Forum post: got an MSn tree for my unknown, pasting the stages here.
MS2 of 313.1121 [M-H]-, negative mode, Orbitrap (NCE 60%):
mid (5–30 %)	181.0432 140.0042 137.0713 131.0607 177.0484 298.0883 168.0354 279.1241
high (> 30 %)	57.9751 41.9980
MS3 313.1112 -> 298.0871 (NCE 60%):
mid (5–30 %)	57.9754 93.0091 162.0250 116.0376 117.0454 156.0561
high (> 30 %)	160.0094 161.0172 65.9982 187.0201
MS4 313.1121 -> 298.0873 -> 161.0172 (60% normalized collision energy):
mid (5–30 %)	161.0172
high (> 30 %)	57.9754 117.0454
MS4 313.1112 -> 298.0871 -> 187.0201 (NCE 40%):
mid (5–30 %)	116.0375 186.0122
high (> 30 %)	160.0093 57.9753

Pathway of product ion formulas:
C16H17N4OS- -(CH3)-> C15H14N4OS- -(C7H9N2O)-> C8H5N2S-
Question: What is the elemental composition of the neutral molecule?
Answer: C16H18N4OS
Question: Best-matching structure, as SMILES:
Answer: Cn1c(CSc2nc(=O)cc(CCC)[nH]2)nc2ccccc21
